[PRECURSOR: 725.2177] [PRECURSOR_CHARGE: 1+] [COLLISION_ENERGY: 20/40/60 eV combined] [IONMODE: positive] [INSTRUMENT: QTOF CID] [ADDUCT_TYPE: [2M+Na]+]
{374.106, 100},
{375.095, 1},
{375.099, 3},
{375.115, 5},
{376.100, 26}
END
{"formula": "C17H19ClFN3O2", "precursor_ion": "C34H38Cl2F2N6NaO4+", "rdbe": "9"}
